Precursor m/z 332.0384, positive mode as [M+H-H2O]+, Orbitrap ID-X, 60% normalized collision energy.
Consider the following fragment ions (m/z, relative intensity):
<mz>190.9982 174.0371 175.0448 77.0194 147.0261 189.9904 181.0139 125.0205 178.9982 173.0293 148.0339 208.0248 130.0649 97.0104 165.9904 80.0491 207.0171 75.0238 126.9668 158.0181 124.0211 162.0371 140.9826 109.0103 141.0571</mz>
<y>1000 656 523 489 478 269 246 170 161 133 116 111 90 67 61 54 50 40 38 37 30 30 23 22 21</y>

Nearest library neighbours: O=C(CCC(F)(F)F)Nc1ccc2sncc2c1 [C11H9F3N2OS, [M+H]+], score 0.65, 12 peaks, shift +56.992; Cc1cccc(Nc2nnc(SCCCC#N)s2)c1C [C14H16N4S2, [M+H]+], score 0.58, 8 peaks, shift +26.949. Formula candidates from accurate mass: C11H10ClF6N3O (+0.1 ppm), C14H14F3NO2S2 (-0.3 ppm), C14H12ClN5O2S (+4.8 ppm); 59 CHNOPSFCl formulas within 5 ppm. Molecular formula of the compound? C14H14F3NO2S2. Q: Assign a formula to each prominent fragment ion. 190.9982 C10H7S2+, 189.9904 C10H6S2+, 77.0194 C3H3F2+. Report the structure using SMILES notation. O=C(CCC(F)(F)F)NCC(O)c1ccc(-c2ccsc2)s1.
